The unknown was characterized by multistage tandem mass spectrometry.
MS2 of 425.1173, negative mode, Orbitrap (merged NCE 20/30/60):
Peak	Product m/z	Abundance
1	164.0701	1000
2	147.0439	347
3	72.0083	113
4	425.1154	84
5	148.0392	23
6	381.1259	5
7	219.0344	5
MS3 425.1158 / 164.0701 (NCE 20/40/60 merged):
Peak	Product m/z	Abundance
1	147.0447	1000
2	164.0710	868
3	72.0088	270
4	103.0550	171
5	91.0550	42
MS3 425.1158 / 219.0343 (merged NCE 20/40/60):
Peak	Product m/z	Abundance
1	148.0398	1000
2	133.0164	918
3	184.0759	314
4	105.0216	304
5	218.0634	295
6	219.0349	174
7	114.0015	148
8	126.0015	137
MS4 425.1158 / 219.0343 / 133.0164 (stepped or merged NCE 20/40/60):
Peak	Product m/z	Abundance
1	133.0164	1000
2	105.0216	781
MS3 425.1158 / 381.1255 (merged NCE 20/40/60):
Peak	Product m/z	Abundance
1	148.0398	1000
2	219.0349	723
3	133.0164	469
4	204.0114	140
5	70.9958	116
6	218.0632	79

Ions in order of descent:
C22H21N2O5S-, minus CO2 gives C21H21N2O3S-
1. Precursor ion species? [M-H]-
2. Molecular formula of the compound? C22H22N2O5S
3. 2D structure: COc1ccc(-c2nc(CC(=O)NC(Cc3ccccc3)C(=O)O)cs2)cc1OC
